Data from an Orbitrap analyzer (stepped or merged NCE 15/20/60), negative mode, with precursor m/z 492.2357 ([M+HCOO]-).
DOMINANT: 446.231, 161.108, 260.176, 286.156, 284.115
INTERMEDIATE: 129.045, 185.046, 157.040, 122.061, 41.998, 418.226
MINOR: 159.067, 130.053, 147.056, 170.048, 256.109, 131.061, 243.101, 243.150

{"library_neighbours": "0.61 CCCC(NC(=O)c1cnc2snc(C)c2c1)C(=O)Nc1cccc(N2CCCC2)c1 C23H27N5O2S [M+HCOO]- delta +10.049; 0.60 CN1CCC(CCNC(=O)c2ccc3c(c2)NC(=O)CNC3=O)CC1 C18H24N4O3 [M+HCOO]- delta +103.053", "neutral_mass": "447.2383", "formula": "C24H29N7O2", "fragments": "286.156 C16H20N3O2-, 284.115 C14H14N5O2-, 260.176 C15H22N3O-, 161.108 C10H13N2-, 129.045 C8H5N2-", "smiles": "CCCC(NC(=O)Cc1ccc(-n2cnnn2)cc1)C(=O)Nc1cccc(N2CCCC2)c1"}
